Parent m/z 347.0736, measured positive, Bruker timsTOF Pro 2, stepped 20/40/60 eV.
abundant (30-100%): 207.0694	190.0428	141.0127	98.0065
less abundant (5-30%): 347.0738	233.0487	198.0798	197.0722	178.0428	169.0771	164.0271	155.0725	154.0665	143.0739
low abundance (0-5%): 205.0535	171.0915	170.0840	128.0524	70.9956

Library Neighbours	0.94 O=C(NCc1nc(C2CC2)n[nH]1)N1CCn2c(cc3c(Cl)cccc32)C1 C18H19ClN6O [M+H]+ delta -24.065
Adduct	[M+H]+
Candidate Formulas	C16H15ClN4OS (+2.4 ppm), C9H12ClFN10S (+6.8 ppm), C13H25Cl2O2PS (-7.7 ppm); 118 CHNOPSFCl formulas within 10 ppm
Formula	C16H15ClN4OS
Fragments	178.0428 C8H8N3S+; 164.0271 C7H6N3S+; 155.0725 C11H9N+; 143.0739 C10H9N+; 98.0065 C4H4NS+
Name	9-chloro-N-[(1,3-thiazol-4-yl)methyl]-1H,2H,3H,4H-pyrazino[1,2-a]indole-2-carboxamide
Smiles	O=C(NCc1cscn1)N1CCn2c(cc3c(Cl)cccc32)C1
